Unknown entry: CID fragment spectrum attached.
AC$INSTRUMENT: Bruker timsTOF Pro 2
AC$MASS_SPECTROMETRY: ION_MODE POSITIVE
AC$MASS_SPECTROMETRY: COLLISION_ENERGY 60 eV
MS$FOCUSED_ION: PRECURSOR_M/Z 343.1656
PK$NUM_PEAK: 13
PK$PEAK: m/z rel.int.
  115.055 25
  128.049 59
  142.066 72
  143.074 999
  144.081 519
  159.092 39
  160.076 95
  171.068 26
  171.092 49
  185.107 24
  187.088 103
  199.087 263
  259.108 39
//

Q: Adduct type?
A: [M+H]+
Q: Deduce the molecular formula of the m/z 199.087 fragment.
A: C12H11N2O+
Q: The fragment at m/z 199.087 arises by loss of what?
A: C7H12O3
Q: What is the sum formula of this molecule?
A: C19H22N2O4
Q: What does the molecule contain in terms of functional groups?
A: carboxylic acid, amide, benzene ring, pyridine
Q: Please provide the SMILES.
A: Cc1cc(C(=O)N(CCC(=O)O)C2CCOCC2)c2ccccc2n1
